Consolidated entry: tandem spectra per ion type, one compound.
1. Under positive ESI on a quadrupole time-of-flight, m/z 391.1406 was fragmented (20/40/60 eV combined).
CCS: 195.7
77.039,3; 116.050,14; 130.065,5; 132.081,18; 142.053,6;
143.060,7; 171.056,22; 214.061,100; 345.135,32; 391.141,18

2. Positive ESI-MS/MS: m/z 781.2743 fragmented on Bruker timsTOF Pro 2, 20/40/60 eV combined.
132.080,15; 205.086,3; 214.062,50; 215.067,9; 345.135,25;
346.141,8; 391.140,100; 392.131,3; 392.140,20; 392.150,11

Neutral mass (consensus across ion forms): 390.1333 from 391.1406 as [M+H]+; 390.1335 from 781.2743 as [2M+H]+
{"formula": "C21H18N4O4", "fragments": "from the [2M+H]+ precursor, 391.140 C21H19N4O4+; 345.135 C20H17N4O2+; 214.062 C11H8N3O2+; 132.080 C9H10N+", "smiles": "c1(-n2nc(C(=O)N3Cc4ccccc4CC3C(=O)O)cc2C(N)=O)ccccc1"}
